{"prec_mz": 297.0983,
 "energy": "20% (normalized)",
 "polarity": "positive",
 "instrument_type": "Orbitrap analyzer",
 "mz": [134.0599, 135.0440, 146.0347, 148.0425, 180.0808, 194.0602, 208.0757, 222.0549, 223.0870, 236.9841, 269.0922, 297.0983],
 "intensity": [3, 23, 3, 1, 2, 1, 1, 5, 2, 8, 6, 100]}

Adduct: [M+H]+
Formula: C15H12N4O3
Smiles: O=C(O)c1cccc(CNC(=O)c2ccc3n[nH]nc3c2)c1
